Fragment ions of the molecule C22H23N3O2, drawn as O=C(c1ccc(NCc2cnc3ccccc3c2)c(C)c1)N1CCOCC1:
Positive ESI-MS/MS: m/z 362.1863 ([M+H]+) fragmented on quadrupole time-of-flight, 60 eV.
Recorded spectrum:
Masse 143.0732 Int. 0.39
Masse 142.0655 Int. 1.00
Masse 140.0503 Int. 0.03
Masse 116.0501 Int. 0.03
Masse 115.0548 Int. 0.33
